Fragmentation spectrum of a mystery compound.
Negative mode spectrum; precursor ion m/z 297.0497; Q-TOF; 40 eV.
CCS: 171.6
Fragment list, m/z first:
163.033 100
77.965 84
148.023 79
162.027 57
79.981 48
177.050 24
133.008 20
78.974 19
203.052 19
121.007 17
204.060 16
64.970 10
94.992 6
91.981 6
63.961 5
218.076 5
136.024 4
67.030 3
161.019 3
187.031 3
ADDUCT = [M-H]-
FORMULA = C11H14N4O2S2
SMILES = Cc1cccc2sc(N3CC(NS(N)(=O)=O)C3)nc12
NAME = N-[1-(4-methyl-1,3-benzothiazol-2-yl)azetidin-3-yl]aminosulfonamide
